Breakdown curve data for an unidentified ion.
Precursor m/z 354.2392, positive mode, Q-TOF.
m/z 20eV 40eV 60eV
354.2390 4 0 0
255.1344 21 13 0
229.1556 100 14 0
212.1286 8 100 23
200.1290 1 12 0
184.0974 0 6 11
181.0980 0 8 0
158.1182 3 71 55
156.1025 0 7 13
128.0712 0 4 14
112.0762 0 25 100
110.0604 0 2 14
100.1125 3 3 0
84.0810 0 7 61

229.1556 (C11H21N2O3+) dominates at low energy and 112.0762 (C6H10NO+) at high energy.
How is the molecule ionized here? [M+H]+
Determine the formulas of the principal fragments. 255.1344 C12H19N2O4+, 229.1556 C11H21N2O3+, 212.1286 C11H18NO3+, 200.1290 C10H18NO3+, 184.0974 C9H14NO3+, 158.1182 C8H16NO2+, 156.1025 C8H14NO2+, 128.0712 C6H10NO2+
So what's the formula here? C18H31N3O4
Tentative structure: CCOC(=O)C1CCN(C(=O)CCNC(=O)NC2CCCCC2)CC1
